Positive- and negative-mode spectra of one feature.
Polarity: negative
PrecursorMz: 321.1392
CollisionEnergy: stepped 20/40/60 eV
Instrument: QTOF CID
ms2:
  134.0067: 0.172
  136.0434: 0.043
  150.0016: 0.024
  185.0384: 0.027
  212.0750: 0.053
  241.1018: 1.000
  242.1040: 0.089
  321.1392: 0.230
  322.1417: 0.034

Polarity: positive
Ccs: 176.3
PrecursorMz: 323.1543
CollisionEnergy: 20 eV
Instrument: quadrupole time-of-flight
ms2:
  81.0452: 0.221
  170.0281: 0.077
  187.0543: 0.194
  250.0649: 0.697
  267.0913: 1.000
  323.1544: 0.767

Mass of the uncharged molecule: 322.1465 from 321.1392 as [M-H]-, 322.1470 from 323.1543 as [M+H]+.
formula: C15H22N4O2S
fragments: from the [M-H]- precursor, 241.1018 C11H17N2O2S-, 212.0750 C10H14NO2S-, 136.0434 C4H10NO2S-, 134.0067 C7H4NS-
smiles: CC(C)(C)NS(=O)(=O)c1ccccc1CNCc1cc[nH]n1
